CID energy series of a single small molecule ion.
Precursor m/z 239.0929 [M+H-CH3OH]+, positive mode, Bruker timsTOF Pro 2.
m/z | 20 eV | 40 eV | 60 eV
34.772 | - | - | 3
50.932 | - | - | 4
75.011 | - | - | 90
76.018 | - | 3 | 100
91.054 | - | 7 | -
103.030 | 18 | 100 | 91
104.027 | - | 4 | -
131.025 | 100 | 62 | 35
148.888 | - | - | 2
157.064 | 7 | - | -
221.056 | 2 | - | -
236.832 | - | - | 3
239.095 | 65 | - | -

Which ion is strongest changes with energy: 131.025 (C7H3N2O+) at the low end, 76.018 (C5H2N+) at the high end.
1. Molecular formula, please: C14H14N4O2
2. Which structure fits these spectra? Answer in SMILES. COC(C)(c1noc(-c2ccc(C#N)nc2)n1)C1CC1
3. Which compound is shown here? 5-[3-(1-cyclopropyl-1-methoxyethyl)-1,2,4-oxadiazol-5-yl]pyridine-2-carbonitrile
